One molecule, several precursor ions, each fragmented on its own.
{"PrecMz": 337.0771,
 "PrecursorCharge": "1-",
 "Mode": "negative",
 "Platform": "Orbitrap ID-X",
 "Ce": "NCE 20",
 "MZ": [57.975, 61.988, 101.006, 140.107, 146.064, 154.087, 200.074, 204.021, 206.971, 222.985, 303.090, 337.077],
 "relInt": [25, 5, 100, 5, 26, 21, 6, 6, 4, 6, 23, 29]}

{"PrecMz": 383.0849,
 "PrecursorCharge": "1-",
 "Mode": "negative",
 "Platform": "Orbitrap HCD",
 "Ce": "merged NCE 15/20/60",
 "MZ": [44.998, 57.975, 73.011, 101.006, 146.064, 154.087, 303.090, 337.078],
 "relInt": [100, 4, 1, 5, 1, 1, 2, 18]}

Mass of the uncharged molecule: 338.0844 from 337.0771 as [M-H]-, 338.0867 from 383.0849 as [M+HCOO]-.
1. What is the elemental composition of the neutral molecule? C16H19ClN2O2S
2. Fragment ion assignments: from the [M-H]- precursor, 146.064 C6H12NOS-; 57.975 CNS-
3. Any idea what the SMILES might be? CC(C)(C)NC(=O)CSCc1cc(-c2ccc(Cl)cc2)no1
